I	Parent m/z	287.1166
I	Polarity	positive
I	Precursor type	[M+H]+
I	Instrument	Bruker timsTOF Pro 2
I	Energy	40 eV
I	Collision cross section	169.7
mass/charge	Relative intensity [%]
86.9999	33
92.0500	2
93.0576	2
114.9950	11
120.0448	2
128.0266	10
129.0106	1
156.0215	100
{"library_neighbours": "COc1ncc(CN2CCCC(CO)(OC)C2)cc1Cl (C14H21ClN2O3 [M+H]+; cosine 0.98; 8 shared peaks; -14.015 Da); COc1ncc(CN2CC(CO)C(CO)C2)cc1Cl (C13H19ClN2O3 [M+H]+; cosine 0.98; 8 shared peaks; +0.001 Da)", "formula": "C13H19ClN2O3", "groups": "alcohol; methoxy; tertiary amine; pyridine; piperidine; aryl chloride", "smiles": "COc1ncc(CN2CCC(O)C(CO)C2)cc1Cl"}
